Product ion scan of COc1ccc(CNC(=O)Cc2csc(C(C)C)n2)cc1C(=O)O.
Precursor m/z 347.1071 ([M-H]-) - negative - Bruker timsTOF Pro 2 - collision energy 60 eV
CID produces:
big peaks (30-100%) | 100.023 [C4H6NS-] 124.023 [C6H6NS-] 138.038 [C7H8NS-] 140.054 [C7H10NS-]
mid-size peaks (5-30%) | 99.028 125.031 [C6H7NS-]
small peaks (0-5%) | 139.046
CCS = 180.7
